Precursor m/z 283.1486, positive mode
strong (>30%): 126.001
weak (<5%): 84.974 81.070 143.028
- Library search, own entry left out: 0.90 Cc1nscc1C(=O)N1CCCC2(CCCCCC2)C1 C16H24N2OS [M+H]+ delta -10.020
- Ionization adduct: [M+H]+
- MolecularFormula: C14H22N2O2S
- Formula, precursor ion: C14H23N2O2S+
- Which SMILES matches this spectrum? Cc1nscc1C(=O)NCC1CCOC1C(C)(C)C
- Which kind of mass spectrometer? Bruker timsTOF Pro 2
- Energy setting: 40 eV
